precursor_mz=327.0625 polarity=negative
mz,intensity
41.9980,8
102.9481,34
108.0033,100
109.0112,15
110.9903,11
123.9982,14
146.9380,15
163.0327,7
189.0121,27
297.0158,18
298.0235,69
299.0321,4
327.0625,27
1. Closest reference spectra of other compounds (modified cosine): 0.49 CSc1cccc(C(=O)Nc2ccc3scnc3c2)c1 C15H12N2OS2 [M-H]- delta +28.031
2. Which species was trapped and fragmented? [M-H]-
3. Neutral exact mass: 328.0704
4. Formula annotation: C17H16N2OS2
5. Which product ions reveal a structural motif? 41.9980 = cyanate
6. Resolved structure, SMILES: CCSc1cccc(C(=O)Nc2ccc3nc(C)sc3c2)c1
7. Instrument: Orbitrap ID-X
8. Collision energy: NCE 45%
